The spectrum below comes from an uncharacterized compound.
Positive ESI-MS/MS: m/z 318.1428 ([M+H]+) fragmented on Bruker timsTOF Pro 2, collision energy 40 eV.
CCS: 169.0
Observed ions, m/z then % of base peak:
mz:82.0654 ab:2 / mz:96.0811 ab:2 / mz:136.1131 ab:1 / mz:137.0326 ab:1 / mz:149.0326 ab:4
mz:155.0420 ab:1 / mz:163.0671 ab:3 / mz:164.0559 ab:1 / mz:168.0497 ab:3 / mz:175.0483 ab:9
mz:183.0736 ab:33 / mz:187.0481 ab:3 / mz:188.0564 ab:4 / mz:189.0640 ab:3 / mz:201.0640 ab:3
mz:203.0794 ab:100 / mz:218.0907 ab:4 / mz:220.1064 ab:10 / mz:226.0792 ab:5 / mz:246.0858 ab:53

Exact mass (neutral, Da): 317.1351
What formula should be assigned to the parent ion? C14H19F3N3O2+
Q: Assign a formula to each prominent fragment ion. 246.0858 C10H11F3N3O+, 226.0792 C10H10F2N3O+, 220.1064 C9H13F3N3+, 203.0794 C9H10F3N2+, 175.0483 C7H6F3N2+
Assign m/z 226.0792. C10H10F2N3O+
From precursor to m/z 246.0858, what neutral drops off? C4H8O
Formula: C14H18F3N3O2
Unsaturation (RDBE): 6
Notes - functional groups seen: carbamate, piperidine, imidazole, trifluoromethyl
What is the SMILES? O=C(OCC1CC1)N1CCC(c2ncc(C(F)(F)F)[nH]2)CC1
So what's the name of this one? cyclopropylmethyl 4-[5-(trifluoromethyl)-1H-imidazol-2-yl]piperidine-1-carboxylate
